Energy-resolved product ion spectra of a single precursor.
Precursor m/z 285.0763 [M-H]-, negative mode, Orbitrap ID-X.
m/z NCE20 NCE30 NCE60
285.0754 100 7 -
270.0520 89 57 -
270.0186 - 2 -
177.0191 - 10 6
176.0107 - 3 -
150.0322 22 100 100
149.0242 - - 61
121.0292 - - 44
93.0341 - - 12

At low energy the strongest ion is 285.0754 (C16H13O5-), but at high energy 150.0322 (C8H6O3-) outgrows it.
Fragments	270.0520 C15H10O5-, 177.0191 C9H5O4-, 150.0322 C8H6O3-, 149.0242 C8H5O3-, 121.0292 C7H5O2-, 93.0341 C6H5O-
Formula	C16H14O5
Np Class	Shikimates and Phenylpropanoids; Flavonoids; Chalcones
Smiles	COc1c(C=CC(=O)c2ccc(O)cc2)ccc(O)c1O
Name	Licochalcone B
Reported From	Glycyrrhiza inflata, Glycyrrhiza uralensis, Glycyrrhiza glabra and others
